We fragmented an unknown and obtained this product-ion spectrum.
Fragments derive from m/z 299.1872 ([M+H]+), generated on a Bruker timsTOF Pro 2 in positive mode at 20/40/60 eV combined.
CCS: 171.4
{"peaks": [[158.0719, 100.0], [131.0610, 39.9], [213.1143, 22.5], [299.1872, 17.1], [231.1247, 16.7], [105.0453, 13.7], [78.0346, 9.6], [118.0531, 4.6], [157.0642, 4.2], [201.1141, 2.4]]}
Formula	C17H22N4O
Smiles	c1ccc(-n2nccc2CNC2CCOC(C3CC3)C2)nc1
Name	2-cyclopropyl-N-{[1-(pyridin-2-yl)-1H-pyrazol-5-yl]methyl}oxan-4-amine
